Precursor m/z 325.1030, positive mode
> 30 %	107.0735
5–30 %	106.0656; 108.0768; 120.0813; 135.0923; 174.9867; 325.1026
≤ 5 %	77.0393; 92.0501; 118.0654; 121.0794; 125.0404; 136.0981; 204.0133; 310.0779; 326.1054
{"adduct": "[M+H]+", "formula": "C15H17FN2O3S", "smiles": "COc1cc(S(=O)(=O)NCCc2ccc(C)nc2)ccc1F", "instrument": "Bruker timsTOF Pro 2", "collision_energy": "40 eV", "ccs": "174.4"}
